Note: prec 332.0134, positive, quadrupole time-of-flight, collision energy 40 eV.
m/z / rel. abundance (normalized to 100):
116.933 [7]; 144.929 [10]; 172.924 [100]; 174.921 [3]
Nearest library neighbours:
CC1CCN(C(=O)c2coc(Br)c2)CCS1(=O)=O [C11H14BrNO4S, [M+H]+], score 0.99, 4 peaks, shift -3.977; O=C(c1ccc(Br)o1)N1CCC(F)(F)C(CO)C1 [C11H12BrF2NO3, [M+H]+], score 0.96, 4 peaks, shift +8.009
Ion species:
[M+H]+
MolecularFormula:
C12H14BrNO5
Main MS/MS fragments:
172.924 C5H2BrO2+; 144.929 C4H2BrO+; 116.933 C3H2Br+
Structural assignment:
O=C(c1coc(Br)c1)N(CC(=O)O)C1CCOCC1
